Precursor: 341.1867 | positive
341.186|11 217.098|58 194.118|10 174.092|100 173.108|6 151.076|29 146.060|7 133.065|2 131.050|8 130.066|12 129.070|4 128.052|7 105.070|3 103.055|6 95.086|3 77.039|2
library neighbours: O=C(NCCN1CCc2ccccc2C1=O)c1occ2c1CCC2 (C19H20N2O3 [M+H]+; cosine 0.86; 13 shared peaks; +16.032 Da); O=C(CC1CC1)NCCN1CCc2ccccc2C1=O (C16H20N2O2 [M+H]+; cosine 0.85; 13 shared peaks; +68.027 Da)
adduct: [M+H]+
candidate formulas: C14H30Cl2N4O (-0.7 ppm), C20H24N2O3 (+2.1 ppm), C18H26F2N2S (+2.8 ppm), C12H29ClN6OS (-5.2 ppm), C18H23F3N2O (+9.3 ppm); 41 CHNOPSFCl formulas within 10 ppm
formula: C20H24N2O3
smiles: CCc1cc(C(=O)NCCN2CCc3ccccc3C2=O)oc1CC
name: 4,5-diethyl-N-[2-(1-oxo-1,2,3,4-tetrahydroisoquinolin-2-yl)ethyl]furan-2-carboxamide
instrument: Bruker timsTOF Pro 2
collision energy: stepped 20/40/60 eV
ccs: 189.4
